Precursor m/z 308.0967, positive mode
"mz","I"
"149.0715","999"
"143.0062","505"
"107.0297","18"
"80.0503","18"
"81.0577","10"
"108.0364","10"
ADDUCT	[M+H]+
FORMULA	C15H15ClFN3O
GROUPS	amide, benzene ring, pyrazole, aryl fluoride, aryl chloride
SMILES	Cn1nc(C(=O)NCc2ccc(F)c(Cl)c2)cc1C1CC1
INSTRUMENT	Bruker timsTOF Pro 2
COLLISION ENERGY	40 eV
CCS	175.9
